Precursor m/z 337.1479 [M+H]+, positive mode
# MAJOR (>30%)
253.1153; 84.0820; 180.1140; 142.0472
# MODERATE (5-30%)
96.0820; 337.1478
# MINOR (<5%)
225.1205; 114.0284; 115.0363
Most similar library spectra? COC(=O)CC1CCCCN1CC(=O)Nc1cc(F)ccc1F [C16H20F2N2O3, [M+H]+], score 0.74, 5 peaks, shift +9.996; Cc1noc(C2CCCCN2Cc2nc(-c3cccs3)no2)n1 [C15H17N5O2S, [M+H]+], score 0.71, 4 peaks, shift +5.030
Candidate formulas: C20H26Cl2 (-1.6 ppm), C8H20ClF3N8O (+1.6 ppm), C14H23F2N2O3P (-2.4 ppm), C16H18F2N4O2 (+2.5 ppm), C21H18F2N2 (-9.5 ppm); 55 CHNOPSFCl formulas within 10 ppm
Formula: C16H18F2N4O2
Enter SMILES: Cc1noc(CN2CCCCC2C(=O)Nc2cc(F)cc(F)c2)n1
Instrument: Bruker timsTOF Pro 2
Which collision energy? 20/40/60 eV combined
CCS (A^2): 181.7
